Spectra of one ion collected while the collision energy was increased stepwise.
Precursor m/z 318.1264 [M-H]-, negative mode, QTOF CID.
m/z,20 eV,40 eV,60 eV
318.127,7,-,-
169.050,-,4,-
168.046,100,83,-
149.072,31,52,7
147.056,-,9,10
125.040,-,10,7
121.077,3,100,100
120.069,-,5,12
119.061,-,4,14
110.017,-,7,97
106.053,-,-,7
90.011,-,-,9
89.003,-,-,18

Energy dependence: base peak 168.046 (C8H7FNO2-) at low CE -> 121.077 (C7H9N2-) at high CE.
formula: C16H18FN3O3
name: 4-fluoro-3-methoxy-N-[3-(4-methyl-1H-imidazol-2-yl)oxolan-3-yl]benzamide
smiles: COc1cc(C(=O)NC2(c3nc(C)c[nH]3)CCOC2)ccc1F
